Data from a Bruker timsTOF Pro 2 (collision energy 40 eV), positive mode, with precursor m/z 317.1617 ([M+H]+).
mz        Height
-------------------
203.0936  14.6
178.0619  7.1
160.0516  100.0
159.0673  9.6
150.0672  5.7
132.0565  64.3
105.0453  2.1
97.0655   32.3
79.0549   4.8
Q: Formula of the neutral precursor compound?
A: C16H20N4O3
Q: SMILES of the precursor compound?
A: Cn1cnc2c(C(=O)N3CCOC4(CCCOC4)C3)ccnc21
